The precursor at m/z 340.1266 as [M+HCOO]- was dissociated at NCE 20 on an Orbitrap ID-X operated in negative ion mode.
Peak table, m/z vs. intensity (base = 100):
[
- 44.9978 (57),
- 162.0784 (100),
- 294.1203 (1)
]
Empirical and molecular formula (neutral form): C12H17N5O4
Output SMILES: CN(C)c1ncnc2c1ncn2C1OC(CO)C(O)C1O
What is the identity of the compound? N6,N6-Dimethyladenosine
